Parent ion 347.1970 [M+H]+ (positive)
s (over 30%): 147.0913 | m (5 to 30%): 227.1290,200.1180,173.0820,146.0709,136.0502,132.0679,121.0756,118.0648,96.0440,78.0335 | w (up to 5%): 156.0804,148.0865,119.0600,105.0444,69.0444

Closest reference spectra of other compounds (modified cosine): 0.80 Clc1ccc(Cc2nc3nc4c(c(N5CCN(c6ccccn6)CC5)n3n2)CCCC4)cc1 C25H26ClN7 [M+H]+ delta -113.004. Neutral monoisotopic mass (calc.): 346.1906. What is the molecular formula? C20H22N6. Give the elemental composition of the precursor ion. C20H23N6+. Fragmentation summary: 227.1290 C13H15N4+; 147.0913 C9H11N2+; 146.0709 C8H8N3+; 132.0679 C8H8N2+; 118.0648 C8H8N+. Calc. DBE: 13. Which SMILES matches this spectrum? n1nc(-c2cccc(C)c2)nc(N2CCN(c3ccccn3)CC2)c1C. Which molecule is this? 6-METHYL-3-(3-METHYLPHENYL)-5-[4-(PYRIDIN-2-YL)PIPERAZIN-1-YL]-1,2,4-TRIAZINE. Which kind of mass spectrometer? Orbitrap ID-X. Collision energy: NCE 60%.
